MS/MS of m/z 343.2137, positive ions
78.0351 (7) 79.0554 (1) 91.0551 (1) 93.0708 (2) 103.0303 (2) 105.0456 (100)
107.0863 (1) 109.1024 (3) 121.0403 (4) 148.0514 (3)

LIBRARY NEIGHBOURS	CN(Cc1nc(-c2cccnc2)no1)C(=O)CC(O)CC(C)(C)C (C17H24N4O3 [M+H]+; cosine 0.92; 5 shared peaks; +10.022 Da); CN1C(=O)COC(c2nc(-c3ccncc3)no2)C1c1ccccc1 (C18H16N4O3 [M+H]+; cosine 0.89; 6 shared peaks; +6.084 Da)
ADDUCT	[M+H]+
CANDIDATE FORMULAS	C16H27FN4O3 (-0.9 ppm), C19H26N4O2 (+2.5 ppm), C17H25F3N4 (+9.6 ppm); 33 CHNOPSFCl formulas within 10 ppm
FORMULA	C19H26N4O2
RDBE	9
GROUPS	amide, pyridine
SMILES	CC(CC(=O)N(C)Cc1nc(-c2cccnc2)no1)C1CCCCC1
INSTRUMENT	Bruker timsTOF Pro 2
COLLISION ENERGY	60 eV
CCS	194.8
